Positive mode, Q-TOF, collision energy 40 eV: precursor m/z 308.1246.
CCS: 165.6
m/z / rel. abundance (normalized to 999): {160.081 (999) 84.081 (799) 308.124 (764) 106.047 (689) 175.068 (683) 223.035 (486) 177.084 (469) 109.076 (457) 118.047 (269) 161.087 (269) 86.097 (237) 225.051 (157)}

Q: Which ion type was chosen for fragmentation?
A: [M+H]+
Q: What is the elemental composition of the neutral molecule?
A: C12H19F2N3O2S
Q: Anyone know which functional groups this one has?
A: sulfonamide, piperidine, pyrazole
Q: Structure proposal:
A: Cc1nn(CC(F)F)c(C)c1S(=O)(=O)N1CCCCC1
Q: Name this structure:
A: 1-{[1-(2,2-difluoroethyl)-3,5-dimethyl-1H-pyrazol-4-yl]sulfonyl}piperidine
